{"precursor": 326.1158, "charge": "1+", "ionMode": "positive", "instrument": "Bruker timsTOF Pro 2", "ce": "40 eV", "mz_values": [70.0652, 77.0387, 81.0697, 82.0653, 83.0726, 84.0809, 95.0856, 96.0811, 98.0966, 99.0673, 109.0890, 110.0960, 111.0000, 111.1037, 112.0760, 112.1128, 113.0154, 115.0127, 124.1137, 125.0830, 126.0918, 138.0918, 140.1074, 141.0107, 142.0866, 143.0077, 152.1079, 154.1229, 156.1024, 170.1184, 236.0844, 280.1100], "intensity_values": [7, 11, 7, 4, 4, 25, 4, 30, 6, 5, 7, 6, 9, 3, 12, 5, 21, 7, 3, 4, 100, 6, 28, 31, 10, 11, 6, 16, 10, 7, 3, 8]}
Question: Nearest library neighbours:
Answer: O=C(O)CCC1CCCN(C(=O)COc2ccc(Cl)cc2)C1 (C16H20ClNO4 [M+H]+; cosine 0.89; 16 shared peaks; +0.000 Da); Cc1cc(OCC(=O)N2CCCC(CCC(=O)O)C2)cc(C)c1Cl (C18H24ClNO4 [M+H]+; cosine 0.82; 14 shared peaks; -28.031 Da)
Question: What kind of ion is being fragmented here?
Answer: [M+H]+
Question: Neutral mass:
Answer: 325.1081
Question: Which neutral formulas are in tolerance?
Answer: C16H20ClNO4 (+1.3 ppm), C6H19Cl2F2N9 (-7.2 ppm), C13H19F3NO3P (+9.4 ppm); 56 CHNOPSFCl formulas within 10 ppm
Question: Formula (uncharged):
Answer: C16H20ClNO4
Question: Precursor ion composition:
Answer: C16H21ClNO4+
Question: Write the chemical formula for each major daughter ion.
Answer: 141.0107 C7H6ClO+, 140.1074 C8H14NO+, 126.0918 C7H12NO+, 96.0811 C6H10N+, 84.0809 C5H10N+
Question: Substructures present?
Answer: carboxylic acid; amide; benzene ring; piperidine; aryl chloride
Question: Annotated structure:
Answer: C1CC(CCC(=O)O)CN(C(=O)COc2ccccc2Cl)C1
